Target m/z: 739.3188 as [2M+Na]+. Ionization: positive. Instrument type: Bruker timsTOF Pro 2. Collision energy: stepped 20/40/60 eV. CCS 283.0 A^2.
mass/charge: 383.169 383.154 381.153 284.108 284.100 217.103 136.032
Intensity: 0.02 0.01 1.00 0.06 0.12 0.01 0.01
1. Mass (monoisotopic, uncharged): 358.1641
2. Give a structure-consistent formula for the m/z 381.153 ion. C18H22N4NaO4+
3. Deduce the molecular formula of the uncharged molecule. C18H22N4O4
4. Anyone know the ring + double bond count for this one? 10
5. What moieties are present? carboxylic acid, amide, benzene ring, pyrrolidine
6. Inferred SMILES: OC(=O)C1CCCN1C(=O)c1nnn(-c2ccc(OC(C)C)cc2)c1C
